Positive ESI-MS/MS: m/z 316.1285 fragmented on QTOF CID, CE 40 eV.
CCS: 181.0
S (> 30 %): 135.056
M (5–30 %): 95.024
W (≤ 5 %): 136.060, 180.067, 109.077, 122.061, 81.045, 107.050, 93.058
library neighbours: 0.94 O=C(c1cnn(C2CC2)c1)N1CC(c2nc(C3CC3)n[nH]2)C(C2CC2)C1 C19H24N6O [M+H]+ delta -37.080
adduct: [M+H]+
neutral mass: 315.1219
formula: C16H17N3O4
precursor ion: C16H18N3O4+
fragments: 180.067 C9H10NO3+; 135.056 C7H7N2O+; 95.024 C4H3N2O+
smiles: Cc1cc(OCC(=O)O)ccc1NC(=O)c1cnn(C2CC2)c1
name: 2-[4-(1-cyclopropyl-1H-pyrazole-4-amido)-3-methylphenoxy]acetic acid
